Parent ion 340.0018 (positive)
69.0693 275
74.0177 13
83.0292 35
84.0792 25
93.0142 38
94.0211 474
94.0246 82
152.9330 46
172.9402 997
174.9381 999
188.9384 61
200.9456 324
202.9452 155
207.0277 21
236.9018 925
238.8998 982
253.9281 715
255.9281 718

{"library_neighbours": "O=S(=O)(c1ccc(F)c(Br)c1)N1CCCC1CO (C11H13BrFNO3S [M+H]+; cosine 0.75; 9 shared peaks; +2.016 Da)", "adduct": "[M+H]+", "formula": "C11H15BrFNO3S", "fragments": "253.9281 C6H6BrFNO2S+; 236.9018 C6H3BrFO2S+; 172.9402 C6H3BrF+; 152.9330 C6H2Br+; 94.0211 C6H3F+; 93.0142 C6H2F+; 69.0693 C5H9+", "groups": "alcohol, sulfonamide, benzene ring, aryl fluoride, aryl bromide", "smiles": "CC(C)C(CO)NS(=O)(=O)c1cc(Br)ccc1F", "instrument": "Bruker timsTOF Pro 2", "collision_energy": "stepped 20/40/60 eV", "ccs": "161.2"}
